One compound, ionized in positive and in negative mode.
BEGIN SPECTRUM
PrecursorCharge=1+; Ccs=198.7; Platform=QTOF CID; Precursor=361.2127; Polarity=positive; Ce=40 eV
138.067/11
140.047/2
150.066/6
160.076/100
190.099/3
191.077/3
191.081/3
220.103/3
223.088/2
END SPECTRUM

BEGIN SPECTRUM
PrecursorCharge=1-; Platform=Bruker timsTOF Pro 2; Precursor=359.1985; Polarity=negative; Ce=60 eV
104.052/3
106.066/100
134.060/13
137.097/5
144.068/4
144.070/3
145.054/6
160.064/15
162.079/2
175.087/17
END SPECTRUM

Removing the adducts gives 360.2054 from 361.2127 as [M+H]+; 360.2058 from 359.1985 as [M-H]-.
- Suggest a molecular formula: C20H28N2O4
- What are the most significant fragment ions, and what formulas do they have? from the [M-H]- precursor, 175.087 C10H11N2O-, 160.064 C9H8N2O-, 145.054 C9H7NO-, 134.060 C8H8NO-, 106.066 C7H8N-
- SMILES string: Cc1ccc(NC(=O)CC2(C(=O)O)CCCCCC2)c(C(=O)N(C)C)c1
